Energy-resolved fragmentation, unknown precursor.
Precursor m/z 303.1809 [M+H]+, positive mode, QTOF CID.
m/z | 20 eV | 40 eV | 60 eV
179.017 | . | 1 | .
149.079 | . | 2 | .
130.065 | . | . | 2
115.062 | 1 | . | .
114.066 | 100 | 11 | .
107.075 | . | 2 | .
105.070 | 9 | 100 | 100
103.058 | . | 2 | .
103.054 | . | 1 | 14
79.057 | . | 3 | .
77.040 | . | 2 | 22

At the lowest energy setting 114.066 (C4H8N3O+) is the base peak; at the highest, 105.070 (C8H9+) is.
fragments: 114.066 C4H8N3O+; 105.070 C8H9+; 103.054 C8H7+; 77.040 C6H5+
formula: C16H22N4O2
smiles: CCC(Cc1ccc(C)cc1)NC(=O)NCc1noc(C)n1
name: 3-[(5-methyl-1,2,4-oxadiazol-3-yl)methyl]-1-[1-(4-methylphenyl)butan-2-yl]urea
